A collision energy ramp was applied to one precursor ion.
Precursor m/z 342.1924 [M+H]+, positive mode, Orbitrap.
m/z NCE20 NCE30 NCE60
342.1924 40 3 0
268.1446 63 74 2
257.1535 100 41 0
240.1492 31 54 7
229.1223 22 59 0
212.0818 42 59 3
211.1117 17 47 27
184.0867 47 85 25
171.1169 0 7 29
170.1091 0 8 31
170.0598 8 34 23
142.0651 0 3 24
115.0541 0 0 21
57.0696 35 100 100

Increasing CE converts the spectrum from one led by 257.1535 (C17H21O2+) to one led by 57.0696 (C4H9+).
Q: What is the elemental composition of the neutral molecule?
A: C18H23N5O2
Q: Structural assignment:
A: CCOC(=O)C1=C(C)Nc2nnnn2C1c1ccc(C(C)(C)C)cc1
